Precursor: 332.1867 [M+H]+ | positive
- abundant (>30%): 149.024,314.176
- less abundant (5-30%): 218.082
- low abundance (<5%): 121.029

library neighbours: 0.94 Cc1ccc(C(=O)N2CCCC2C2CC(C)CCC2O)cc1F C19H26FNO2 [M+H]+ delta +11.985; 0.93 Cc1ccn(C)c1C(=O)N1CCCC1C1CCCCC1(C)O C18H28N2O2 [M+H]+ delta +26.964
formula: C19H25NO4
precursor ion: C19H26NO4+
fragments: 314.176 C19H24NO3+; 218.082 C12H12NO3+; 149.024 C8H5O3+
smiles: c1(C(=O)N2CCCC2C2CCCCC2(C)O)cccc2c1OCO2
instrument: Bruker timsTOF Pro 2
collision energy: 20/40/60 eV combined
ccs: 174.5
